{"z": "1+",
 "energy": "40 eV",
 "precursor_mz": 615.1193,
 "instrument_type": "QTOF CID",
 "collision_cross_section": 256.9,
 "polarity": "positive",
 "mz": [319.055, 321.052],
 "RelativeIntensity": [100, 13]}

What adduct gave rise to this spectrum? [2M+Na]+. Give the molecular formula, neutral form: C13H16N2O2S2.
